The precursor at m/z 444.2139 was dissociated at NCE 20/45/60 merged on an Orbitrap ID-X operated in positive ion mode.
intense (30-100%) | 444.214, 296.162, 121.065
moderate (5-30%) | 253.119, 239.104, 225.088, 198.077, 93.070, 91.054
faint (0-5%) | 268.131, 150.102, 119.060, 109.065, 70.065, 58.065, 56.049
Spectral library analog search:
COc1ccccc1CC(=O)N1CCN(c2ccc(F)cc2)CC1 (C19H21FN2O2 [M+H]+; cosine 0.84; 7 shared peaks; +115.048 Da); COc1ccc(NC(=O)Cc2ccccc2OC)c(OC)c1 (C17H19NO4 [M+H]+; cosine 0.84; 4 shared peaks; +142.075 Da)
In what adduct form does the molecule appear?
[M+H]+
Formula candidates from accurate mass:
C24H25N7O2 (-0.8 ppm), C20H36ClF2NO3S (-1.4 ppm), C13H30FN9O5S (-1.9 ppm); 65 CHNOPSFCl formulas within 5 ppm
What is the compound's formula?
C24H25N7O2
Q: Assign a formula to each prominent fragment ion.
296.162 C15H18N7+, 239.104 C12H11N6+, 225.088 C11H9N6+, 121.065 C8H9O+, 91.054 C7H7+
Deduced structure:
COc1ccccc1CC(=O)N1CCCN(c2ccc3nnc(-c4cccnc4)n3n2)CC1
